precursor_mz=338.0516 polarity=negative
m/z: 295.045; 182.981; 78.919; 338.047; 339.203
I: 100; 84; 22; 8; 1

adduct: [M-H]-
formula: C14H18BrN3O2
fragments: 295.045 C13H16BrN2O-; 182.981 C8H8Br-; 78.919 Br-
groups: amide; urea; benzene ring; pyrrolidine; aryl bromide
smiles: CC(C(=O)NC1CCN(C(N)=O)C1)c1ccc(Br)cc1
instrument: Bruker timsTOF Pro 2
collision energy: 20 eV
ccs: 175.7
